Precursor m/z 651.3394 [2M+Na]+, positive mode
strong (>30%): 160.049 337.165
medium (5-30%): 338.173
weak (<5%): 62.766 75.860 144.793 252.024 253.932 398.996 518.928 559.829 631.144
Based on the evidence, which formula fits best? C17H22N4O2
Tentative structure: Cn1ccnc1CNC(=O)N1CCOC(Cc2ccccc2)C1
Which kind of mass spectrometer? Bruker timsTOF Pro 2
Which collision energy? 60 eV
CCS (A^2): 248.2
